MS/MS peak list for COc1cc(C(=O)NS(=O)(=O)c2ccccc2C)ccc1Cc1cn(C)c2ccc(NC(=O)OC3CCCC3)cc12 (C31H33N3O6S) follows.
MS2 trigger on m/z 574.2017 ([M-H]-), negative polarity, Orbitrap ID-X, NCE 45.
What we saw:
63.9619=32 (O2S-);107.0497=100 (C7H7O-);170.0274=39 (C7H8NO2S-);292.1080=25;
432.1014=42 (C23H18N3O4S-);447.1238=16;462.1484=100 (C25H24N3O4S-);488.1272=29 (C26H22N3O5S-)
